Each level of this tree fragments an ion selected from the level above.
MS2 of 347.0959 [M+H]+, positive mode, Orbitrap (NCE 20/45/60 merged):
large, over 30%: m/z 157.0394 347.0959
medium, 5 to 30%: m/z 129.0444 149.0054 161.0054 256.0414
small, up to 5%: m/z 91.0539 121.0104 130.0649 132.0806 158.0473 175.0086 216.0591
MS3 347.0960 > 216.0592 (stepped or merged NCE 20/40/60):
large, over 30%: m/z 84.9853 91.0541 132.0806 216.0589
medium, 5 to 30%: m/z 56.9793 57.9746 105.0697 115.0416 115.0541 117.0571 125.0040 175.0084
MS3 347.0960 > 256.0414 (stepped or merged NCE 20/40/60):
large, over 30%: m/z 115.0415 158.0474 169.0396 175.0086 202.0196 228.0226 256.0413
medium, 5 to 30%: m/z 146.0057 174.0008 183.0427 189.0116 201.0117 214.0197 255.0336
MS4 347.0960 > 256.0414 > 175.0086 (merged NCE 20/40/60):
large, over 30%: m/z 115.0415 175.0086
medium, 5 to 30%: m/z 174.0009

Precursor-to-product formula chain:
C19H15N4OS+ -(C7H7)-> C12H8N4OS+
FORMULA: C19H14N4OS
SMILES: c1ccc(CCc2nnc3sc(-c4cc5ccccc5o4)nn23)cc1
NAME: 6-(1-benzofuran-2-yl)-3-(2-phenylethyl)[1,2,4]triazolo[3,4-b][1,3,4]thiadiazole
